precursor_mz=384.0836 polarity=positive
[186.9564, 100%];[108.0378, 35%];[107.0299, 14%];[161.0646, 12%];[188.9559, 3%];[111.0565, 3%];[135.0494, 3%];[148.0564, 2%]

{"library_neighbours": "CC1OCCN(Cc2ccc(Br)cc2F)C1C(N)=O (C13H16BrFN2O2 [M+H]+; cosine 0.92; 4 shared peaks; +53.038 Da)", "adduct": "[M+H]+", "formula": "C15H19BrFN5O", "smiles": "CC(C)N(Cc1cc(Br)ccc1F)C(=O)c1cn(CCN)nn1", "instrument": "Bruker timsTOF Pro 2", "collision_energy": "60 eV", "ccs": "177.6"}
